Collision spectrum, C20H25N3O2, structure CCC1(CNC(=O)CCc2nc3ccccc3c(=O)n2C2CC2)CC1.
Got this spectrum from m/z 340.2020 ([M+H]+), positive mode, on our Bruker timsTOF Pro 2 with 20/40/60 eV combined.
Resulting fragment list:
m_z = [241.098, 340.202, 201.066, 173.071, 213.102]
i = [1000, 189, 177, 129, 54]
ion = ["C14H13N2O2+", "C20H26N3O2+", "C11H9N2O2+", "C10H9N2O+", "C13H13N2O+"]
